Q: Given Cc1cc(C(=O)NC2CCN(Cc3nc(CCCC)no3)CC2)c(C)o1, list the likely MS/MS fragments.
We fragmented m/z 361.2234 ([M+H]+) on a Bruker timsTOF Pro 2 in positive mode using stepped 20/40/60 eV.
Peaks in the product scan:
81.0348 [3]
123.0451 [100]
192.1027 [23]
235.1455 [85]
361.2243 [18]
